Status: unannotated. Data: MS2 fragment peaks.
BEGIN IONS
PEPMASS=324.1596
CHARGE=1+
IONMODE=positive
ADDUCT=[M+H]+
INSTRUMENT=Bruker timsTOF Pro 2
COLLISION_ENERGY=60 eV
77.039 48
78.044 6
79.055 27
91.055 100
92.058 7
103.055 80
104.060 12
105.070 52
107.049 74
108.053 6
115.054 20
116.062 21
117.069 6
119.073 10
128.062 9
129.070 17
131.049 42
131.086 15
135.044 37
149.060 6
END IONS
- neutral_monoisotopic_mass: 323.1521
- Which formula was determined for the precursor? C20H22NO3+
- What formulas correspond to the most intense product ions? 107.049 C7H7O+, 103.055 C8H7+, 91.055 C7H7+
- Fragment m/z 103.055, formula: C8H7+
- The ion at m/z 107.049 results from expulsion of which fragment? C13H15NO2
- Diagnostic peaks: 91.055 = benzyl/tropylium, 77.039 = phenyl
- Formula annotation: C20H21NO3
- Index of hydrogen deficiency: 11
- Present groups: carboxylic acid; amide; benzene ring; pyrrolidine
- Enter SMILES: O=C(O)c1ccc(CCC(=O)N2CCC(c3ccccc3)C2)cc1
